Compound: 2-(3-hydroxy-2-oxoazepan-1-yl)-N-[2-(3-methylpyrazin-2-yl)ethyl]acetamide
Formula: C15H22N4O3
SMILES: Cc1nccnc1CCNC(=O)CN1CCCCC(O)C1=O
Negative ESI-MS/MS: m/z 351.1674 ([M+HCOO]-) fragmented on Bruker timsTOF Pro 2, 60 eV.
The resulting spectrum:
82.0166 (21), 83.0250 (11), 107.0618 (100)
Ion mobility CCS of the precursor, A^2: 183.8
